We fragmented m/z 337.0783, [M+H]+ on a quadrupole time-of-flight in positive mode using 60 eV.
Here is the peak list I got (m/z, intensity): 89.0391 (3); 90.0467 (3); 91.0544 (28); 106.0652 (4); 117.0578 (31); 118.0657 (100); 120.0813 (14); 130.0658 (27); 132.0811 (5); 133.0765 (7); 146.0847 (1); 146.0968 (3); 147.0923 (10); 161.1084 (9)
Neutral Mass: 336.0699
Diagnostic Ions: 91.0544 = benzyl/tropylium
Formula: C16H17ClN2O2S
Rdbe: 9
Groups: tertiary amine, aniline nitrogen, sulfonamide, benzene ring, aryl chloride
Smiles: CN1CCN(S(=O)(=O)c2cccc(Cl)c2)c2ccccc2C1
